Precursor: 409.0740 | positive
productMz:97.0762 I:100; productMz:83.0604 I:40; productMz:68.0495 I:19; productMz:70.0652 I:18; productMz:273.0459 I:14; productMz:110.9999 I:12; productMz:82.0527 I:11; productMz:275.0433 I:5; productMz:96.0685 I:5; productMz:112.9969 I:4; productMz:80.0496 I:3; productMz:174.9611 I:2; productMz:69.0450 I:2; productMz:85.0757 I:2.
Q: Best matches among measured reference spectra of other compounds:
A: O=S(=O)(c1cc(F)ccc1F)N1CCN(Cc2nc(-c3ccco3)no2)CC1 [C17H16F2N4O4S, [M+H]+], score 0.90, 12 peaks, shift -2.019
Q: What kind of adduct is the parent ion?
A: [M+H]+
Q: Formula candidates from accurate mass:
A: C17H17ClN4O4S (+2.0 ppm), C11H18F2N2O10S (+4.2 ppm), C14H15ClF2N4O6 (+4.7 ppm), C12H15Cl2FN8O3 (+9.6 ppm); 257 CHNOPSFCl formulas within 10 ppm
Q: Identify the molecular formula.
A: C17H17ClN4O4S
Q: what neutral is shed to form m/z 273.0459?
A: C6H4N2O2
Q: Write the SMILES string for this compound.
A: O=S(=O)(c1ccccc1Cl)N1CCN(Cc2nc(-c3ccco3)no2)CC1
Q: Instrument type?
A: Bruker timsTOF Pro 2
Q: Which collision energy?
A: 60 eV
Q: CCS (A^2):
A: 194.3
